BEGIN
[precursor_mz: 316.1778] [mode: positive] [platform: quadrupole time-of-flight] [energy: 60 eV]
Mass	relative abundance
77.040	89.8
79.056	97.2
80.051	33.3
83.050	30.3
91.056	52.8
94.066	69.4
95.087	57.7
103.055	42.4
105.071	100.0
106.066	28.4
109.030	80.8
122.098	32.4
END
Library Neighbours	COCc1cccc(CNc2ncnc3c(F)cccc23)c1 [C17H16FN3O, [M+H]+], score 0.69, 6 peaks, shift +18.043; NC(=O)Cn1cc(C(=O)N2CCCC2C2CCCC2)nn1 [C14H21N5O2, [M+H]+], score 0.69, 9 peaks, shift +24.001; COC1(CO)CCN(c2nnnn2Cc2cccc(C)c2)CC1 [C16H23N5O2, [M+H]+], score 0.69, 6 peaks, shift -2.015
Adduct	[M+H]+
Formula	C16H21N5O2
Name	N-{1-aminospiro[2.5]octan-6-yl}-5-[(1H-1,2,3-triazol-1-yl)methyl]furan-2-carboxamide
Smiles	NC1CC12CCC(NC(=O)c1ccc(Cn3ccnn3)o1)CC2
